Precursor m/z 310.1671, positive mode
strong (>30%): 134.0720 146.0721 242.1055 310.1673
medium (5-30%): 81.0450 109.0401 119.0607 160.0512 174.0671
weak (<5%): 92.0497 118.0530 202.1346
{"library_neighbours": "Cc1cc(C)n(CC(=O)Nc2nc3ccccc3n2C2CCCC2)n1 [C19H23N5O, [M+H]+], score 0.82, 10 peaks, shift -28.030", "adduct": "[M+H]+", "formula": "C17H19N5O", "fragments": "242.1055 C12H12N5O+, 146.0721 C8H8N3+, 134.0720 C7H8N3+", "groups": "amide, benzene ring, imidazole, pyrazole", "smiles": "O=C(Cn1cccn1)Nc1nc2ccccc2n1C1CCCC1", "instrument": "Bruker timsTOF Pro 2", "collision_energy": "20/40/60 eV combined", "ccs": "170.7"}
